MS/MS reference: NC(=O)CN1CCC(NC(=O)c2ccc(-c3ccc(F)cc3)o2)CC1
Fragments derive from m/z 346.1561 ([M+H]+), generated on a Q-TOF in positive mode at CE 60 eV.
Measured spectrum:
mz,intensity,formula
133.0455,100,C9H6F+
189.0358,38,C11H6FO2+
96.0818,10,C6H10N+
84.0816,4,C5H10N+
258.0932,2,C15H13FNO2+
Ion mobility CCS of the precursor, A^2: 188.2
